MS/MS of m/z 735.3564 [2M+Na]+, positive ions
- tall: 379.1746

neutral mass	356.1848
formula	C19H24N4O3
instrument	Bruker timsTOF Pro 2
collision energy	40 eV
ccs	261.7
